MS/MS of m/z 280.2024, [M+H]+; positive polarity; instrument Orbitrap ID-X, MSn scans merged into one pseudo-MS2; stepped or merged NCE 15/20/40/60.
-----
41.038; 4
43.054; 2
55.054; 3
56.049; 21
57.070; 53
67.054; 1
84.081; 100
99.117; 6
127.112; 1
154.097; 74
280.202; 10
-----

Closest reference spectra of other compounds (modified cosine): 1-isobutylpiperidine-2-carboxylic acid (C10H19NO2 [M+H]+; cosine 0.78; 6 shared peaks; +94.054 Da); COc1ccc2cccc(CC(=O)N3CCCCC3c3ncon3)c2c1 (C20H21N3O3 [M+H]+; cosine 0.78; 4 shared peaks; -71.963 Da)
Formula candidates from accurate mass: C15H25N3O2 (+1.6 ppm), C12H26FN3O3 (-2.5 ppm), C10H26ClN7 (+4.7 ppm); 6 CHNOPSFCl formulas within 5 ppm
Candidate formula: C15H25N3O2
Precursor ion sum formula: C15H26N3O2+
Marker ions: 84.081 = tetrahydropyridinium (piperidine type), 57.070 = butyl cation
From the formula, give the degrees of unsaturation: 5
Resolved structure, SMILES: CCCC(C(=O)N1CCCCC1c1ncon1)C(C)C
